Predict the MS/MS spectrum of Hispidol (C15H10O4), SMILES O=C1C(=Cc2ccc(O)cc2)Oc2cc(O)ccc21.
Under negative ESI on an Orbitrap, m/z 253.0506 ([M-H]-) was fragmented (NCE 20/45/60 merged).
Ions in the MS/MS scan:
- Major (over 30%): 253.050
- Moderate (5 to 30%): 91.019; 117.034; 133.029; 135.009; 223.039; 224.047
- Minor (up to 5%): 93.034; 153.019; 180.058; 197.060; 208.053
